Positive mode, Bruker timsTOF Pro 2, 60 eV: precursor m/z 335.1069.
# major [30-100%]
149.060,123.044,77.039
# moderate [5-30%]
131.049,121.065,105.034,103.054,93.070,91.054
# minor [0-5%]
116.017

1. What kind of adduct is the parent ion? [M+H]+
2. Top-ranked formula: C16H18N2O4S
3. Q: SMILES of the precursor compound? Cc1csc(=O)n1CCC(=O)NCc1ccc2c(c1)OCCO2
